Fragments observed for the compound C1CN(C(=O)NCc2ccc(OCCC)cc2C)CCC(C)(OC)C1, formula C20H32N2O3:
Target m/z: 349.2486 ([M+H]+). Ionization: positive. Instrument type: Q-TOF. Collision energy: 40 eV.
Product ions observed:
  170.1184 | 26
  163.1125 | 18
  138.0922 | 43
  121.0654 | 100
  110.0970 | 9
  102.0553 | 19
  96.0821 | 7
  95.0860 | 13
